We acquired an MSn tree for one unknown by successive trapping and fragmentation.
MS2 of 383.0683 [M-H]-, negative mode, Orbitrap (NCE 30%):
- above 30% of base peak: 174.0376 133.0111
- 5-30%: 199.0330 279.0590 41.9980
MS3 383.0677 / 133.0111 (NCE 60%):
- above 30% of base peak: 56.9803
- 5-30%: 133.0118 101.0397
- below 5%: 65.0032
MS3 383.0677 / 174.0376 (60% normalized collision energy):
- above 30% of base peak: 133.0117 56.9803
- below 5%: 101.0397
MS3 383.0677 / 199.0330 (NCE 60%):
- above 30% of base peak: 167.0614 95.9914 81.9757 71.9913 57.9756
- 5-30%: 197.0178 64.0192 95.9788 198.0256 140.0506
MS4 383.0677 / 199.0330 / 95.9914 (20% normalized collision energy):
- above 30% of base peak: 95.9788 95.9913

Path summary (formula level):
C17H14F3N2O3S-, minus C12H11FN2OS gives C5H3F2O2-
C17H14F3N2O3S-, minus C10H8FNOS gives C7H6F2NO2-
C17H14F3N2O3S-, minus C6H7F3O3 gives C11H7N2S-, minus C7H5N gives C4H2NS-
FORMULA: C17H15F3N2O3S
SMILES: Cc1nc(-c2ccccc2)c(C(=O)N2CC(C(=O)O)C(C(F)(F)F)C2)s1
